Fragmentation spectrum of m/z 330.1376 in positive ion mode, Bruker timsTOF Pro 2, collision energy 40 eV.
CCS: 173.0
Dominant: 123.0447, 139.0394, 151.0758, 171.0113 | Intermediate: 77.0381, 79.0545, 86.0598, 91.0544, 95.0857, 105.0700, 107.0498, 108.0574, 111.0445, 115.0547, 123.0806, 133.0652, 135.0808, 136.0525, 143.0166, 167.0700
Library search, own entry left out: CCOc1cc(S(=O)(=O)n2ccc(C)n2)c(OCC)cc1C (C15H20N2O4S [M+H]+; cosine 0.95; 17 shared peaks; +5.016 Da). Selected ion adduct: [M+H]+. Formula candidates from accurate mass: C15H23NO5S (+1.9 ppm), C10H18F3N5O4 (-2.3 ppm), C8H18ClF2N9O (+3.7 ppm), C11H23NO10 (-5.7 ppm), C13H26ClFNO3P (-6.0 ppm); 45 CHNOPSFCl formulas within 10 ppm. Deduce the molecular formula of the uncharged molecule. C15H23NO5S. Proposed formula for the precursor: C15H24NO5S+. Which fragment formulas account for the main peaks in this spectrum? 151.0758 C9H11O2+, 123.0806 C8H11O+, 105.0700 C8H9+. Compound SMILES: CCOc1cc(S(=O)(=O)N2CCOCC2)c(OCC)cc1C.
